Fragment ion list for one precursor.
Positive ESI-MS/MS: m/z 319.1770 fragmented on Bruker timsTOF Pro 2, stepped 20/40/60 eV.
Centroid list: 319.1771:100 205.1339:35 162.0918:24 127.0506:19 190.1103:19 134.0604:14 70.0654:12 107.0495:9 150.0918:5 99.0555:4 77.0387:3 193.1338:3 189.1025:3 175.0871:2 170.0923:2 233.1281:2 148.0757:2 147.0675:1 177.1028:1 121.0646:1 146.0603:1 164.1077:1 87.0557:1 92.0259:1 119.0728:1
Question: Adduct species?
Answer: [M+H]+
Question: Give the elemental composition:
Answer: C16H22N4O3
Question: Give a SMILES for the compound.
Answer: COc1cccc(N2CCN(CC(=O)N3CCNC3=O)CC2)c1
Question: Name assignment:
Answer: 1-{2-[4-(3-methoxyphenyl)piperazin-1-yl]acetyl}imidazolidin-2-one
